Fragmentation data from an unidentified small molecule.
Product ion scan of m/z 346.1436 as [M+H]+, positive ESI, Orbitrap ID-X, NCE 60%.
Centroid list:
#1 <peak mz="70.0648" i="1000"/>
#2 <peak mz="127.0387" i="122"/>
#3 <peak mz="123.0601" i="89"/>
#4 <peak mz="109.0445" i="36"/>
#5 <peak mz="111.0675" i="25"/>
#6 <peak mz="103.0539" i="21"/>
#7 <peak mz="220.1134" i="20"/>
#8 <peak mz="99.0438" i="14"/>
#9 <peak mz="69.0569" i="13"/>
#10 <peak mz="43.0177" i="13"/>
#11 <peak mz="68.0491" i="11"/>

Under [M+H]+, neutral M equals 346.1436 - 1.0073 = 345.1363 Da.
Taking C19H20FNO4 from the 32 candidates at 5 ppm (-3.8 ppm error, RDBE 10).
Observed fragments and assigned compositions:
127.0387 C6H7O3+, loss of C13H14FNO
123.0601 C8H8F+, loss of C11H13NO4
109.0445 C7H6F+, loss of C12H15NO4; fluorobenzyl
70.0648 C4H8N+, loss of C15H13FO4; pyrrolinium (proline/pyrrolidine immonium)
Spectrum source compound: Cc1cc(OC2CCN(C(=O)CCc3ccccc3F)C2)cc(=O)o1, C19H20FNO4.
